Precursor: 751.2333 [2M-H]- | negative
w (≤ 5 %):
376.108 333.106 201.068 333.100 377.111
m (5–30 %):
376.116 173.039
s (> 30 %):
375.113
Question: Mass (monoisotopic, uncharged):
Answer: 376.1205
Question: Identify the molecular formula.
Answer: C17H20N4O4S
Question: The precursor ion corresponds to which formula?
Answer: C34H39N8O8S2-
Question: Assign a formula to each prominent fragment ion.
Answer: 173.039 C6H9N2O2S-
Question: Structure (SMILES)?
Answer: CNS(=O)(=O)c1cc(C(=O)Nc2ccc3c(c2)CCN3C(C)=O)n(C)c1
Question: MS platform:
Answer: Bruker timsTOF Pro 2
Question: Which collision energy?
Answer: 20/40/60 eV combined
Question: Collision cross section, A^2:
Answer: 263.8
